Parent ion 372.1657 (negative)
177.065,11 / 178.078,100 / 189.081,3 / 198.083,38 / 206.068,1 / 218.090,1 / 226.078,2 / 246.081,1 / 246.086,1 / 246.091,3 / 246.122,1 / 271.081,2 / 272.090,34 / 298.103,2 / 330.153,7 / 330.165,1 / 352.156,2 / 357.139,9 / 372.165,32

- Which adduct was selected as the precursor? [M-H]-
- What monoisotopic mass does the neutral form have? 373.1726
- Candidate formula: C16H22F3N5O2
- Major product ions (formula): 357.139 C15H18F3N5O2-, 330.153 C14H19F3N5O-, 177.065 C7H8F3N2-
- What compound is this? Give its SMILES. CC(=O)NC(C)(C)c1noc(C(C)c2c(C)nn(CC(F)(F)F)c2C)n1
- Which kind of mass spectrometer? Bruker timsTOF Pro 2
- Energy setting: 20 eV
- CCS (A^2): 193.8
